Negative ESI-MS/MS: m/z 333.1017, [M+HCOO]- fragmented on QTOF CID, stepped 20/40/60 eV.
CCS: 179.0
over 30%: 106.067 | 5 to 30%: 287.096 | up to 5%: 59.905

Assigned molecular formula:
C16H17ClN2O
Which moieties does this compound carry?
amide, benzene ring, pyridine, aryl chloride
Structural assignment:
n1ccc(CC(=O)NC(C)c2ccccc2Cl)c(C)c1
